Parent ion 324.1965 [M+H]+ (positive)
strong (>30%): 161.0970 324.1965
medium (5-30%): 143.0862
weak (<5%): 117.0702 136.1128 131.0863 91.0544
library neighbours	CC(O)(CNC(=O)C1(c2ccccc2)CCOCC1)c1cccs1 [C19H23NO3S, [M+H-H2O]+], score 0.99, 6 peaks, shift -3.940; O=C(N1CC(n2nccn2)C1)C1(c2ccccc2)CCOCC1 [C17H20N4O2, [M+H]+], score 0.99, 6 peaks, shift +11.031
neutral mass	323.1885
formula	C21H25NO2
smiles	Cc1cccc(CCNC(=O)C2(c3ccccc3)CCOCC2)c1
instrument	Bruker timsTOF Pro 2
collision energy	20 eV
ccs	171.4
